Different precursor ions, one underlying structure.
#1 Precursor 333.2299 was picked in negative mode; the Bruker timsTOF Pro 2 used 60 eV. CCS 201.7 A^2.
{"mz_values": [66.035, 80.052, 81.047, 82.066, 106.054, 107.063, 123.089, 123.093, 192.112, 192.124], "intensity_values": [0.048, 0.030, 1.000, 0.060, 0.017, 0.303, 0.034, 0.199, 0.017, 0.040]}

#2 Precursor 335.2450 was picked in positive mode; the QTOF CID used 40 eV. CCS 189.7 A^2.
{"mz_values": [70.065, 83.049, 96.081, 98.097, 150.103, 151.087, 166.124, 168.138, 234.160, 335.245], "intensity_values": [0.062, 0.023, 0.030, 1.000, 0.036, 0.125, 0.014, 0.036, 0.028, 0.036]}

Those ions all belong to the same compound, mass 334.2372 from 333.2299 as [M-H]-; 334.2377 from 335.2450 as [M+H]+.
Question: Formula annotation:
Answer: C18H30N4O2
Question: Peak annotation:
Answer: from the [M+H]+ precursor, 168.138 C10H18NO+, 151.087 C8H11N2O+, 150.103 C8H12N3+, 98.097 C6H12N+, 70.065 C4H8N+
Question: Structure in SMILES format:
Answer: CC(C)Cc1cc(C(=O)NC2CCN(CC3CCOC3)CC2)[nH]n1
